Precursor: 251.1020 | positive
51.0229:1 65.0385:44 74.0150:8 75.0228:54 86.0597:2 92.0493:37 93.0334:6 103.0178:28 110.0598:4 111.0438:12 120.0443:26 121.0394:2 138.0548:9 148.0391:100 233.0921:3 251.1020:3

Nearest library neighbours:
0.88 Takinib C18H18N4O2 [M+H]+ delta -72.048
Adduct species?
[M+H]+
Proposed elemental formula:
C12H14N2O4
Write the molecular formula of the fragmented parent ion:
C12H15N2O4+
What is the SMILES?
O=C(O)CCCNC(=O)c1cccc(C(N)=O)c1
Instrument:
Orbitrap ID-X, MSn scans merged into one pseudo-MS2
Which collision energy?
NCE 15/20/40/60 merged
